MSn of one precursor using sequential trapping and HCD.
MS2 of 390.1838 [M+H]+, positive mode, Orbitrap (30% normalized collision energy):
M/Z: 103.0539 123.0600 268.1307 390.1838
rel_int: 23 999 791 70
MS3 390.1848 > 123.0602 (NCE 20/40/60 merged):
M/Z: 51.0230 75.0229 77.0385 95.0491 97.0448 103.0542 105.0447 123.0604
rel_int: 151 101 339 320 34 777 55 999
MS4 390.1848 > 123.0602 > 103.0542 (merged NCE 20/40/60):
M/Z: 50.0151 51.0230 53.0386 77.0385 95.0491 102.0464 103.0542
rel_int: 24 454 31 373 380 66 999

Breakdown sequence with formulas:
C21H21FN7+ -(C13H13N7)-> C8H8F+ -(FH)-> C8H7+
Formula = C21H20FN7
Name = ilginatinib
Smiles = CC(Nc1cc(-c2cnn(C)c2)cc(Nc2cnccn2)n1)c1ccc(F)cc1
